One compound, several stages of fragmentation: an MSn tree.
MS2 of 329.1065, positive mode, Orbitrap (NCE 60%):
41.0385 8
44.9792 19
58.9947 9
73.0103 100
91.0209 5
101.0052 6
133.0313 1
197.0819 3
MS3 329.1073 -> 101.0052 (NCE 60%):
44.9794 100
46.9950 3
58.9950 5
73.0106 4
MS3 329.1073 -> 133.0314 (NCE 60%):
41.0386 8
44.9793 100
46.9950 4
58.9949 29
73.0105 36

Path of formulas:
C16H17N4O2S+ -(C12H12N4O)-> C4H5OS+
C16H17N4O2S+ -(C11H8N4)-> C5H9O2S+
Question: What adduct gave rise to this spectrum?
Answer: [M+H]+
Question: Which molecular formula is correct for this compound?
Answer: C16H16N4O2S
Question: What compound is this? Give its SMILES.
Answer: c1ccccc1-c1nnc2ccc(SC(C)CC(=O)OC)nn12
